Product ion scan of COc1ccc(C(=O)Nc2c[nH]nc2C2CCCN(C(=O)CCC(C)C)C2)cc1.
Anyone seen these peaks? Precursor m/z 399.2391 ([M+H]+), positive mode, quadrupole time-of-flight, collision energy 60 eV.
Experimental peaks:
major [above 30% of base peak] at m/z 135.045 [C8H7O2+].
moderate [5-30%] at m/z 77.039 [C6H5+], 92.026 [C4H2N3+], 107.050 [C7H7O+].
minor [below 5%] at m/z 79.054 [C6H7+], 121.065 [C8H9O+].
